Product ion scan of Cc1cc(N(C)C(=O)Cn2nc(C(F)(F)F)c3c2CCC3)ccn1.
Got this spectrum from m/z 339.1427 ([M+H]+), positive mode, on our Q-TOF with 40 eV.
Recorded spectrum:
110.061,361|123.093,47|141.052,22|142.048,23
148.038,24|161.033,32 = C6H4F3N2+|169.058,46|189.065,999 = C8H8F3N2+
Ion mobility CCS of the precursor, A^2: 173.4
